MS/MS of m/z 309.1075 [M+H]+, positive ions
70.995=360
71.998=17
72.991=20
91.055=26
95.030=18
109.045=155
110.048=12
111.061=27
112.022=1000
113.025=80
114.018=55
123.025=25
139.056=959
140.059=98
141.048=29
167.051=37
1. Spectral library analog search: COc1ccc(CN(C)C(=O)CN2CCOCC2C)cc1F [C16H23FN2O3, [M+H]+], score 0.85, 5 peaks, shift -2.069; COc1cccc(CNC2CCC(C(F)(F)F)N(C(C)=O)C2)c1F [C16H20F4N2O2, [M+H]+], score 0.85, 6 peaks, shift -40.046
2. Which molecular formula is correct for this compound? C15H17FN2O2S
3. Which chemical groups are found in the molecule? ester, methoxy, tertiary amine, benzene ring, thiazole, aryl fluoride
4. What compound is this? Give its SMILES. COC(=O)C(c1ccc(F)cc1)N(C)Cc1csc(C)n1
5. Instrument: Bruker timsTOF Pro 2
6. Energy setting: 40 eV
7. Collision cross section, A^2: 167.5
